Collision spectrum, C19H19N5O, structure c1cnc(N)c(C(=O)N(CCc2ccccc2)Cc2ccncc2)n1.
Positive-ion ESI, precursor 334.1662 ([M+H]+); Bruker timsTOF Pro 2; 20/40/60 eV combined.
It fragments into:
m/z|intensidade
68.0498|3
80.0497|17
93.0576|5
94.0399|2
94.0653|16
104.0497|7
105.0698|11
107.0605|44
119.0602|2
121.0763|89
151.0613|3
212.1312|50
229.0960|14
255.1247|5
334.1668|100
CCS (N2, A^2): 180.2
